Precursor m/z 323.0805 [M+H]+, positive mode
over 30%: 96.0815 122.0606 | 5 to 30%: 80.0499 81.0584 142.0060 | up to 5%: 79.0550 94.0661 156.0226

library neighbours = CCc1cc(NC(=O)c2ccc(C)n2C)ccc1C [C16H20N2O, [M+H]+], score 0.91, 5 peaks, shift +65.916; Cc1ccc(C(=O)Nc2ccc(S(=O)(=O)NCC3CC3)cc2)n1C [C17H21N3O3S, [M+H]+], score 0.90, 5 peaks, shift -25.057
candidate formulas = C8H14F4N4O3S (+2.9 ppm), C14H15FN4S2 (+3.1 ppm), C15H15ClN2O4 (+3.7 ppm), C9H13F2N6O3P (-7.0 ppm); 86 CHNOPSFCl formulas within 10 ppm
formula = C15H15ClN2O4
fragments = 142.0060 C6H5ClNO+, 122.0606 C7H8NO+, 96.0815 C6H10N+, 94.0661 C6H8N+, 81.0584 C5H7N+, 80.0499 C5H6N+
smiles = Cc1cc(C(=O)Nc2ccc(OCC(=O)O)c(Cl)c2)c(C)[nH]1
name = 2-[2-chloro-4-(2,5-dimethyl-1H-pyrrole-3-amido)phenoxy]acetic acid
instrument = Bruker timsTOF Pro 2
collision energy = 40 eV
